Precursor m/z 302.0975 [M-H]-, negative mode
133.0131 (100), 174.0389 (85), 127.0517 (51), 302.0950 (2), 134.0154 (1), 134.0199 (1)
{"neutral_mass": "303.1041", "candidate_formulas": "C12H18FN3O3S (-1.7 ppm), C9H16F3N3O5 (+1.9 ppm), C15H17N3O2S (+2.1 ppm), C13H19FNO4P (+4.0 ppm), C16H18NO3P (+7.7 ppm); 46 CHNOPSFCl formulas within 10 ppm", "formula": "C15H17N3O2S", "groups": "amide, benzene ring, thiazole", "smiles": "c1(-c2nc(C)sc2C(=O)NCCNC(C)=O)ccccc1", "instrument": "Bruker timsTOF Pro 2", "collision_energy": "20 eV", "ccs": "174.7"}
